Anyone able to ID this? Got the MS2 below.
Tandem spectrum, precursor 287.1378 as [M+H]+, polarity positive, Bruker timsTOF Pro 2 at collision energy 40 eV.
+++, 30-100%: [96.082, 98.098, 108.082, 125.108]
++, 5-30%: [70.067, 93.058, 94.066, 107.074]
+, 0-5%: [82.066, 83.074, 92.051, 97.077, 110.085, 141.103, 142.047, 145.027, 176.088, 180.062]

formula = C14H17F3N2O
name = 2,2-difluoro-2-(4-fluorophenyl)-N-(1-methylpiperidin-4-yl)acetamide
smiles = FC(F)(C(=O)NC1CCN(C)CC1)c1ccc(F)cc1
